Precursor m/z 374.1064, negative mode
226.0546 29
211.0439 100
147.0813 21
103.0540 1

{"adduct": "[M-H]-", "neutral_mass": "375.1140", "formula": "C19H21NO5S", "smiles": "CC1(C)Cc2cc(S(=O)(=O)NC(Cc3ccccc3)C(=O)O)ccc2O1", "instrument": "Bruker timsTOF Pro 2", "collision_energy": "40 eV", "ccs": "191.5"}
